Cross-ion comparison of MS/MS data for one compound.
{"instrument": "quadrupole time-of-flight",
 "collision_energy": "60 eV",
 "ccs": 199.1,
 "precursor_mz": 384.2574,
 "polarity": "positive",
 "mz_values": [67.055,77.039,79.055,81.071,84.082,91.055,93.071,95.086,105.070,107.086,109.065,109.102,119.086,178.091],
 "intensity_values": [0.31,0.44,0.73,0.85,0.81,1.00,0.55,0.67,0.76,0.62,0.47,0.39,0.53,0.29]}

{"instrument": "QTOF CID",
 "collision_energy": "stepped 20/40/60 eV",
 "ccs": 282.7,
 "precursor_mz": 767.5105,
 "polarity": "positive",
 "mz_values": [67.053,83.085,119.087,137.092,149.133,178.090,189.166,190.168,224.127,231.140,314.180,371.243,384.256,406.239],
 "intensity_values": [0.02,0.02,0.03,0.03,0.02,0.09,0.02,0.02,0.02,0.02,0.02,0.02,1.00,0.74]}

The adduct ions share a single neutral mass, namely 383.2501 from 384.2574 as [M+H]+, 383.2516 from 767.5105 as [2M+H]+.
{"formula": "C21H37NO3S", "fragments": "from the [M+H]+ precursor, 105.070 C8H9+, 91.055 C7H7+, 84.082 C5H10N+, 81.071 C6H9+, 79.055 C6H7+", "smiles": "CCC(C)(C)C1CCC2(CC1)CC2C(=O)N1CCC(S(=O)(=O)CC)CC1"}
